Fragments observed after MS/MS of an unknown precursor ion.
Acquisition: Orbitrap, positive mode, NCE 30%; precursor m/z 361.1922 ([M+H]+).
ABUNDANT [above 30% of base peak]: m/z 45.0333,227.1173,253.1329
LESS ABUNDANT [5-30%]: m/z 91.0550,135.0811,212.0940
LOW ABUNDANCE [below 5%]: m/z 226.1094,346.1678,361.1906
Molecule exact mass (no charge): 360.1849
Give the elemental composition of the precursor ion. C20H26FN2O3+
Annotate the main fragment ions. 253.1329 C16H17N2O+; 227.1173 C14H15N2O+; 226.1094 C14H14N2O+; 212.0940 C13H12N2O+; 135.0811 C6H12FO2+; 91.0550 C4H8FO+; 45.0333 C2H5O+
State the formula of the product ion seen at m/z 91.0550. C4H8FO+
Deduce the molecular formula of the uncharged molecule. C20H25FN2O3
Count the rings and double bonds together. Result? 9
Which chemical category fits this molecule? Styrenes
Output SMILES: CNc1ccc(C=Cc2ccc(OCCOCCOCCF)nc2)cc1
Name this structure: Flobetapir
